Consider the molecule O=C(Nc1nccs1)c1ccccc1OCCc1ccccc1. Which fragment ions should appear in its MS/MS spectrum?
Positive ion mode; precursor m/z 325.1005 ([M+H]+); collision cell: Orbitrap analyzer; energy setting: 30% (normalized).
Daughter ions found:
MAJOR, over 30% at m/z 105.0697 [C8H9+],107.0490 [C7H7O+],197.0959 [C14H13O+].
MODERATE, 5 to 30% at m/z 79.0541 [C6H7+],91.0541 [C7H7+],179.0855 [C14H11+],205.0794 [C11H13N2S+],225.0910 [C15H13O2+],325.1002 [C18H17N2O2S+].
MINOR, up to 5% at m/z 119.0491 [C8H7O+],121.0282 [C7H5O2+],126.9959 [C4H3N2OS+],131.0491 [C9H7O+].
